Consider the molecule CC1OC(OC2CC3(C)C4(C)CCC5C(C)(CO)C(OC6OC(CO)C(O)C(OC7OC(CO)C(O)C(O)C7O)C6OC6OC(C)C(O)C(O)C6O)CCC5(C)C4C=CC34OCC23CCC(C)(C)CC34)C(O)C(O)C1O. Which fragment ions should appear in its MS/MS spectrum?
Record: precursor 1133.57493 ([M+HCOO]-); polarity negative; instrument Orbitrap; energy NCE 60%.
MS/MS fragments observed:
59.01346 -> I=0.30
71.01343 -> I=1.00
73.02910 -> I=0.34
83.01359 -> I=0.25
85.02908 -> I=0.78
89.02398 -> I=0.32
95.01350 -> I=0.16
99.04475 -> I=0.28
101.02402 -> I=0.95
109.02904 -> I=0.19
113.02409 -> I=0.31
127.03970 -> I=0.23
